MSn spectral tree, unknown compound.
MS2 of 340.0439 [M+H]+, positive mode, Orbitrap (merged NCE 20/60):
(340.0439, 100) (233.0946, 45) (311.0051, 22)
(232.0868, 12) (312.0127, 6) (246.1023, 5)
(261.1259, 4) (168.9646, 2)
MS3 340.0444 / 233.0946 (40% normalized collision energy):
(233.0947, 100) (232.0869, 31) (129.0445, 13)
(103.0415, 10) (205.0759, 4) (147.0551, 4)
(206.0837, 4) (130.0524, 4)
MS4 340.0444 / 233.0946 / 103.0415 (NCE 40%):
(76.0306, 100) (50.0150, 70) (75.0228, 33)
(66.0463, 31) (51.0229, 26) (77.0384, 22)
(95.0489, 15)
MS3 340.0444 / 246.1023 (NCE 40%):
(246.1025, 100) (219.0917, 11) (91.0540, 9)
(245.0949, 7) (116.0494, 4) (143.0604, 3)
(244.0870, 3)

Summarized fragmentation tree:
C17H15BrN3+, minus C2H4Br gives C15H11N3+
C17H15BrN3+, minus CH3Br gives C16H12N3+
Elemental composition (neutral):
C17H14BrN3
Which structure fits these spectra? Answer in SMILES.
CCn1c2ccccc2n2cc(-c3ccc(Br)cc3)nc12
